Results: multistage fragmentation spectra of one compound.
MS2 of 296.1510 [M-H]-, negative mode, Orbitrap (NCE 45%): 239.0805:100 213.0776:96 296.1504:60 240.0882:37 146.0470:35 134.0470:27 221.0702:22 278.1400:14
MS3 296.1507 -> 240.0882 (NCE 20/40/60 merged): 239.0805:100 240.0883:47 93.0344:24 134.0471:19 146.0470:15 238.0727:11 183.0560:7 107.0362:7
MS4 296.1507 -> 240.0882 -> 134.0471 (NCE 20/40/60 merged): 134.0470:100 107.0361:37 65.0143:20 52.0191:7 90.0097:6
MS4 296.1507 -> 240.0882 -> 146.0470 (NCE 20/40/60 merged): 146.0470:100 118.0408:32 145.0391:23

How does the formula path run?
C16H18N5O- -(C4H8)-> C12H10N5O- -(C7H6O)-> C5H4N5-
C16H18N5O- -(C4H8)-> C12H10N5O- -(C6H6O)-> C6H4N5-
formula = C16H19N5O
smiles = Nc1ncnc2c1c(Cc1ccccc1O)nn2C(C)(C)C
name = 2OH-BNPP1
